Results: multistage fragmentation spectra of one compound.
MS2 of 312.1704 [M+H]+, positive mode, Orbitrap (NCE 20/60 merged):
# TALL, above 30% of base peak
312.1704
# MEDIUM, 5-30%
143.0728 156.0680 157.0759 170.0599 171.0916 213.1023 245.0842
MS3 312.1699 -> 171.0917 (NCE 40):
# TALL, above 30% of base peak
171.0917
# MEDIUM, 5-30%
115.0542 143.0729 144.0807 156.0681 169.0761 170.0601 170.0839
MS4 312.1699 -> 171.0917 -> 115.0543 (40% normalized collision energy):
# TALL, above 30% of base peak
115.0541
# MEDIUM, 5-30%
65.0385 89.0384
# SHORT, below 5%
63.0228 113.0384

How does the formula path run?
C18H22N3O2+ -(C7H11NO2)-> C11H11N2+ -(C2H4N2)-> C9H7+
Identify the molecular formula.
C18H21N3O2
Deduced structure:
O=C(C1CN(c2ccnc3ccccc23)CCO1)N1CCCC1
